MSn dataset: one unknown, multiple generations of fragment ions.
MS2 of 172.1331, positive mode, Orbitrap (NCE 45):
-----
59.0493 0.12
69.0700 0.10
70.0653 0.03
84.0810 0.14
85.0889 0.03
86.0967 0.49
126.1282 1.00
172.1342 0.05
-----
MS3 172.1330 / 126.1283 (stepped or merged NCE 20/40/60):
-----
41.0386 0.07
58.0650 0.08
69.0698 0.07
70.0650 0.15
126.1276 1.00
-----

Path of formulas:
C9H18NO2+, minus CH2O2 gives C8H16N+
{"adduct": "[M+H]+", "formula": "C9H17NO2", "smiles": "CC(C)(C(=O)O)N1CCCCC1"}
